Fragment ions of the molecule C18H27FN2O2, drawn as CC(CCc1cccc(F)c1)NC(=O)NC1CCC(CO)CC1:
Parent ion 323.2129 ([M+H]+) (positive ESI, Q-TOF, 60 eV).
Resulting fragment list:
>30%: 109.0457. 5-30%: 83.0298 95.0864. <5%: 93.0704.
